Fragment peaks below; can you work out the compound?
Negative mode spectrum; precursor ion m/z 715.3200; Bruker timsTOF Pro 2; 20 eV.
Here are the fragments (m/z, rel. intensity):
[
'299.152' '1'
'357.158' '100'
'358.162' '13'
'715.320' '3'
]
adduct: [2M-H]-
formula: C18H22N4O4
smiles: CCc1nc(C2CCN(C(=O)c3ccc(OCC(=O)O)cc3)CC2)n[nH]1
name: 2-{4-[4-(5-ethyl-1H-1,2,4-triazol-3-yl)piperidine-1-carbonyl]phenoxy}acetic acid
